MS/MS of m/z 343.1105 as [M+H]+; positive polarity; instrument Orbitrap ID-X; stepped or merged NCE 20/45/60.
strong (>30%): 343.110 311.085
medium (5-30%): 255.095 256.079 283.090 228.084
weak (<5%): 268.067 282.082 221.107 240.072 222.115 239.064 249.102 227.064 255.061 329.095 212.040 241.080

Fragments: 311.085 C17H15N2O2S+; 283.090 C16H15N2OS+; 268.067 C15H12N2OS+; 256.079 C15H14NOS+; 255.095 C15H15N2S+
Neutral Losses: CH4O (methanol) to 311.085
Formula: C18H18N2O3S
Smiles: COC(=O)c1sc2nc3c(c(-c4ccc(C)o4)c2c1N)CCCC3
